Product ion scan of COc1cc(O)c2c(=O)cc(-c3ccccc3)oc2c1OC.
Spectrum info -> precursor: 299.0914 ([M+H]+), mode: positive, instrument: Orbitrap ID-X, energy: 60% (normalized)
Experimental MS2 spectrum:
124.015, 13;
136.015, 22;
152.010, 12;
226.063, 10;
238.063, 29;
241.050, 9;
254.058, 9;
255.066, 100;
267.066, 19;
281.046, 7;
283.061, 74
